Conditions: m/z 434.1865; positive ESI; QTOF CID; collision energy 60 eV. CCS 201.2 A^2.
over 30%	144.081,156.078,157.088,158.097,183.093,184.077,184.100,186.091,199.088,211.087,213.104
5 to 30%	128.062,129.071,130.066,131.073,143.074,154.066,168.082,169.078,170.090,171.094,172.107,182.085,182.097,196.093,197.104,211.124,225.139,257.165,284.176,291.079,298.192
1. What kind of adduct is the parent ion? [M+H]+
2. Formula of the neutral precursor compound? C20H27N5O4S
3. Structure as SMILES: Cc1c(C(=O)N2CC(C)OC(C)C2)nnn1-c1cccc2c1CCN(S(C)(=O)=O)C2
